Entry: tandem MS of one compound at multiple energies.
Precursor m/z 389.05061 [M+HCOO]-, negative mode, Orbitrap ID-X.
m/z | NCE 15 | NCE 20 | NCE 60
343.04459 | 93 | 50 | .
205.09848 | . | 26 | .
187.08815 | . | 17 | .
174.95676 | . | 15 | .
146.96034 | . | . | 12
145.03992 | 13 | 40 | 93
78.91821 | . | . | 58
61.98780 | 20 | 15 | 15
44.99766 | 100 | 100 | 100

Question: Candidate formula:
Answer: C17H17BrN2O
Question: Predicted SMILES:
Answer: CCCN1C(=O)c2ccccc2NC1c1ccc(Br)cc1
